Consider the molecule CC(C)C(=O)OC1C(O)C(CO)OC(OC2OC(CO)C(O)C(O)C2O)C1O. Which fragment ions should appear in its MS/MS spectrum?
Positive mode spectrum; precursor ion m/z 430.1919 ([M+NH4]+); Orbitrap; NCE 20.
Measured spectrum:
233.1024	100
215.0917	9
197.0809	6
145.0494	86
127.0387	34
109.0281	3
99.0438	2
97.0281	12
85.0281	4
71.0489	6
